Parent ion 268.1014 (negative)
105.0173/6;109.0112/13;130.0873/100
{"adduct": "[M-H]-", "formula": "C13H19NO3S", "rdbe": "5", "groups": "carboxylic acid; amide; thiophene", "smiles": "CCC(C)C(NC(=O)Cc1ccc(C)s1)C(=O)O", "name": "(2S,3S)-3-methyl-2-[2-(5-methylthiophen-2-yl)acetamido]pentanoic acid", "instrument": "Bruker timsTOF Pro 2", "collision_energy": "60 eV", "ccs": "169.6"}
